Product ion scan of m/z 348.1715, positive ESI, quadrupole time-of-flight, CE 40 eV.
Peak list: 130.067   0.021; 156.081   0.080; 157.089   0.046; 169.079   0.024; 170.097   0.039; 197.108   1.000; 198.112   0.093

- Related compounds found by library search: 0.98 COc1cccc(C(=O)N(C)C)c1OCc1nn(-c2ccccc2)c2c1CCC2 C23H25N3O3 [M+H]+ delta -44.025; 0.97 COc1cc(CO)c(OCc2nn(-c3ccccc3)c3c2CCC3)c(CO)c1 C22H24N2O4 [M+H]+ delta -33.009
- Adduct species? [M+H]+
- Formulas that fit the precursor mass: C9H24F2N7O3P (-1.2 ppm), C13H23ClFN7O (+1.6 ppm), C19H26NO3P (-2.3 ppm), C21H21N3O2 (+2.4 ppm), C20H26ClNO2 (-2.8 ppm); 52 CHNOPSFCl formulas within 10 ppm
- Molecular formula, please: C21H21N3O2
- Label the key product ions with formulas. 197.108 C13H13N2+
- Notes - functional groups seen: amide, benzene ring, pyrazole
- Suggested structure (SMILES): c1cccc(-n2nc(COc3ccccc3CC(N)=O)c3c2CCC3)c1
- Name: 2-[2-({1-phenyl-1H,4H,5H,6H-cyclopenta[c]pyrazol-3-yl}methoxy)phenyl]acetamide
